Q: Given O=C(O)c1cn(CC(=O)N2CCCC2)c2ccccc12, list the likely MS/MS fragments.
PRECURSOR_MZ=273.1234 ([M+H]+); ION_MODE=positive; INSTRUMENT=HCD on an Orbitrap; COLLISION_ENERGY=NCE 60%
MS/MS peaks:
84.0807 (4, C5H10N+), 97.0076 (7, C8H+), 103.0541 (5), 117.0573 (3, C8H7N+), 125.0024 (3, C9HO+), 130.0650 (100, C9H8N+)
